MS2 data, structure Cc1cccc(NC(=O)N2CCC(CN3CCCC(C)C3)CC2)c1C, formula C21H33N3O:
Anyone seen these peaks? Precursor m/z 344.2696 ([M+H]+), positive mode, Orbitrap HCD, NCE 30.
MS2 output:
mz,intensity,formula
98.096,100,C6H12N+
223.181,75,C13H23N2O+
344.270,30,C21H34N3O+
112.112,12,C7H14N+
245.165,6,C15H21N2O+
197.201,3,C12H25N2+
